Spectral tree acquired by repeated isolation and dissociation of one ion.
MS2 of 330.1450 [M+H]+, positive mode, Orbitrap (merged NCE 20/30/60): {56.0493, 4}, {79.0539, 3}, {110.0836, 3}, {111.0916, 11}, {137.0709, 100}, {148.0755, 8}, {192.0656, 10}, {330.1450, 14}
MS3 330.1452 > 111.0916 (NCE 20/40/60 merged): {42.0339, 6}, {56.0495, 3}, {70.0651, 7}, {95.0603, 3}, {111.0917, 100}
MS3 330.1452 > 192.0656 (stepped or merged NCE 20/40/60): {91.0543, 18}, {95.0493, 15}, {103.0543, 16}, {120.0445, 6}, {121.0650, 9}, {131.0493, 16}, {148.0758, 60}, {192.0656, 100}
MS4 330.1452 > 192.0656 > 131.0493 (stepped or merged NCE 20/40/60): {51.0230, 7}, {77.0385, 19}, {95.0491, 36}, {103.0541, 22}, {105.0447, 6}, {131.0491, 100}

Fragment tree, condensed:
C17H20N3O4+ -(C11H9NO4)-> C6H11N2+
C17H20N3O4+ -(C7H10N2O)-> C10H10NO3+ -(CH3NO2)-> C9H7O+
- Formula: C17H19N3O4
- What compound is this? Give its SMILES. N1(C(=O)c2c(C)nn(C)c2C)CCOc2ccccc2C1C(=O)O
- Name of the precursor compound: 4-(1,3,5-trimethyl-1H-pyrazole-4-carbonyl)-2,3,4,5-tetrahydro-1,4-benzoxazepine-5-carboxylic acid
